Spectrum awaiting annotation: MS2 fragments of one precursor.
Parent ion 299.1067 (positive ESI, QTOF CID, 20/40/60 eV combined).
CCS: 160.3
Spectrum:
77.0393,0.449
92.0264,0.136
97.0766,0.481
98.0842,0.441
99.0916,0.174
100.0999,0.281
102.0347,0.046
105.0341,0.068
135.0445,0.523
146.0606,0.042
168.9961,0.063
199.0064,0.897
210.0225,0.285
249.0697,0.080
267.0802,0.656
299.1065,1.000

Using [M+H]+, the arithmetic 299.1067 - 1.0073 gives 298.0994 Da for M.
10 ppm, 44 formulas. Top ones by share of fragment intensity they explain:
C12H16FN4O2P -0.2 ppm, 57%
C13H18N2O4S +2.3 ppm, 86%
C16H15ClN4 +3.0 ppm, 54%
C11H20F2N2OS2 +3.1 ppm, 71%
C13H18N2O4S accounts for m/z 135.0445 as C8H7O2+, something the runner-up C11H20F2N2OS2 cannot do.
With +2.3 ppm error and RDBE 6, C13H18N2O4S fits the fragments better than the alternatives.
Fragments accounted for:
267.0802 C12H15N2O3S+, loss of methanol (CH4O)
210.0225 C9H8NO3S+, loss of C4H11NO
199.0064 C8H7O4S+, loss of C5H12N2
135.0445 C8H7O2+, loss of C5H12N2O2S
100.0999 C5H12N2+, loss of C8H7O4S
99.0916 C5H11N2+, loss of C8H8O4S
98.0842 C5H10N2+, loss of C8H9O4S
97.0766 C5H9N2+, loss of C8H10O4S
77.0393 C6H5+, loss of C7H14N2O4S; phenyl
Identified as COC(=O)c1ccccc1S(=O)(=O)N1CCN(C)CC1 (molecular formula C13H18N2O4S).
